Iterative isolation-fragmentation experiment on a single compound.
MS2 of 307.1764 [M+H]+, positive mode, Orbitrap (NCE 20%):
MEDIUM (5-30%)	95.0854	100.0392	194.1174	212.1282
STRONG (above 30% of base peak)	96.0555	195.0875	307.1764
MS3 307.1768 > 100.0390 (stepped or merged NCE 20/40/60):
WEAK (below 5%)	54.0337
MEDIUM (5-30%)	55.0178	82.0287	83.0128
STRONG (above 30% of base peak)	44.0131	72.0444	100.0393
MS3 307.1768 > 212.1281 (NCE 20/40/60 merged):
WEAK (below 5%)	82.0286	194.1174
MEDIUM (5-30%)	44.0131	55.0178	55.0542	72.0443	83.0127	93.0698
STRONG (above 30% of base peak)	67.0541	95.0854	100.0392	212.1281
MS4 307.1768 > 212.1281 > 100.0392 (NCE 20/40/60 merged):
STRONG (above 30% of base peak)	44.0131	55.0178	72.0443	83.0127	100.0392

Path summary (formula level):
C15H23N4O3+ -(C11H17N3O)-> C4H6NO2+
C15H23N4O3+ -(C4H5N3)-> C11H18NO3+ -(C7H12O)-> C4H6NO2+
Formula	C15H22N4O3
Smiles	O=C1CC(C(=O)NC2CCC(CO)CC2)CN1c1cn[nH]c1
